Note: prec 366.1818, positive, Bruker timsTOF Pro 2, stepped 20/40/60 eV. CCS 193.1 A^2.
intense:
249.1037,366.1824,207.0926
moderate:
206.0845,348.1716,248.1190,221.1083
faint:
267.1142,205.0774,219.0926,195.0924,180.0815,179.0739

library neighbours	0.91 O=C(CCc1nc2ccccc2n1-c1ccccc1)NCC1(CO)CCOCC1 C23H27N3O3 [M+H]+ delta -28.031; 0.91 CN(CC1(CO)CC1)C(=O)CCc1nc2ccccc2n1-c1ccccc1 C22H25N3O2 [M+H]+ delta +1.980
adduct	[M+H]+
neutral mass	365.1739
formula	C21H23N3O3
fragments	348.1716 C21H22N3O2+, 249.1037 C16H13N2O+, 248.1190 C16H14N3+, 207.0926 C14H11N2+, 206.0845 C14H10N2+
smiles	O=C(CCc1nc2ccccc2n1-c1ccccc1)NC1(CO)CCOC1
